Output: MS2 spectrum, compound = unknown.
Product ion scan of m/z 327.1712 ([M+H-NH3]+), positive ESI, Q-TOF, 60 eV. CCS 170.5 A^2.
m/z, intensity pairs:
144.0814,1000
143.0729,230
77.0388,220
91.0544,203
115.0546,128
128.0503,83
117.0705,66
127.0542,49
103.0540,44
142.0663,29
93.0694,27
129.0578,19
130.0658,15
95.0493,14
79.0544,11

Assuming [M+H-NH3]+, subtracting the adduct gives 327.1712 + 16.0193 = 343.1905 Da for the neutral.
Filtering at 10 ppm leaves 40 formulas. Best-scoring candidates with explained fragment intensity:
C12H25N9OS +0.6 ppm, 100%
C19H25N3O3 +2.6 ppm, 100%
C13H26N7O2P +5.6 ppm, 100%
C12H22FN9O2 +7.1 ppm, 100%
Coverage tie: C19H25N3O3 and C12H25N9OS. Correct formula C19H25N3O3, mass error +2.6 ppm, RDBE 9.
Product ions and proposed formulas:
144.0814 C10H10N+, loss of C9H13NO3
143.0729 C10H9N+, loss of C9H14NO3
115.0546 C9H7+, loss of C10H16N2O3
91.0544 C7H7+, loss of C12H16N2O3
77.0388 C6H5+, loss of C13H18N2O3; phenyl
Annotation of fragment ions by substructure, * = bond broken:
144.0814 *Cn1cc(C)c2ccccc21
143.0729 *Cn1cc(C)c2ccccc21
Formula C19H25N3O3 - structure Cc1cn(CC(=O)NC(CC(N)=O)C2CCOCC2)c2ccccc12.
